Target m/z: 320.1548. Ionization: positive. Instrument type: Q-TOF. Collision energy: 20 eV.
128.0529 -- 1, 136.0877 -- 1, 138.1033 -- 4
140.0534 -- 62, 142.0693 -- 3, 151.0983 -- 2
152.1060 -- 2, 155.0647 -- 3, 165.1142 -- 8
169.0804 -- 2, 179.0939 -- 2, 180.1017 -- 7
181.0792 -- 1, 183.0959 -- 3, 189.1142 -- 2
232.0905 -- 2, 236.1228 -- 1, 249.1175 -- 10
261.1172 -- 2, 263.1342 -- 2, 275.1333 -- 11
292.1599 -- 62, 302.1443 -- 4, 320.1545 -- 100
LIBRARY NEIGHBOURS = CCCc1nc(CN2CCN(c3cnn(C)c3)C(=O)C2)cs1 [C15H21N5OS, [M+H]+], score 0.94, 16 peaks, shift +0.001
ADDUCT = [M+H]+
NEUTRAL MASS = 319.1467
CANDIDATE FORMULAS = C16H27Cl2NO (+1.7 ppm), C7H23ClFN9S (+1.7 ppm), C15H21N5OS (+2.6 ppm), C7H17F4N9O (-5.3 ppm); 31 CHNOPSFCl formulas within 10 ppm
FORMULA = C15H21N5OS
FRAGMENTS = 292.1599 C14H22N5S+, 275.1333 C14H19N4S+, 180.1017 C8H12N4O+, 165.1142 C8H13N4+, 140.0534 C7H10NS+
SMILES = CC(C)c1nc(CN2CCN(c3cnn(C)c3)C(=O)C2)cs1
